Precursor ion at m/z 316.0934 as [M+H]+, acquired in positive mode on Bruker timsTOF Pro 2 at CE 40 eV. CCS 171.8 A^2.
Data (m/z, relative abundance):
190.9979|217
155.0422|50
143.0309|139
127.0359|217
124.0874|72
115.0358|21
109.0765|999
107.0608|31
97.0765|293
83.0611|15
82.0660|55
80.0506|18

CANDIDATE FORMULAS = C13H15F2N3O2S (+2.6 ppm), C12H20ClF2NO2S (-3.2 ppm), C11H17F3NO4P (+4.4 ppm), C11H19ClFNO6 (-7.5 ppm), C12H17N3O5S (-8.8 ppm); 51 CHNOPSFCl formulas within 10 ppm
FORMULA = C13H15F2N3O2S
FRAGMENTS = 190.9979 C7H5F2O2S+; 127.0359 C7H5F2+; 124.0874 C6H10N3+; 109.0765 C6H9N2+; 107.0608 C6H7N2+; 97.0765 C5H9N2+
SMILES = Cc1cc(F)c(S(=O)(=O)NCc2cnn(C)c2C)cc1F
NAME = N-[(1,5-dimethyl-1H-pyrazol-4-yl)methyl]-2,5-difluoro-4-methylbenzene-1-sulfonamide
